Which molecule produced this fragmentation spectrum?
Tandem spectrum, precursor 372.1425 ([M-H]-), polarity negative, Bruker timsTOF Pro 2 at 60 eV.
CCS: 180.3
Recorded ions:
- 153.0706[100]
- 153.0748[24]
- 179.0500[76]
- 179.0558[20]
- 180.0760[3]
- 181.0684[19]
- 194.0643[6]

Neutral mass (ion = [M-H]-): 372.1425 + 1.0073 = 373.1498 Da.
Formula: C21H21F2NO3, +2.2 ppm, RDBE 11 (one of 81 candidates at 10 ppm).
Main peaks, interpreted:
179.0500 C13H7O-, loss of C8H13F2NO2
153.0706 C12H9-, loss of C9H11F2NO3
The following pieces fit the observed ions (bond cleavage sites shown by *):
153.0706 *c1ccccc1-c1ccccc1*
All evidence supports C21H21F2NO3 with the connectivity c1(C(=O)O)ccccc1-c1ccccc1C(=O)N(C)C1CCC(F)(F)CC1.
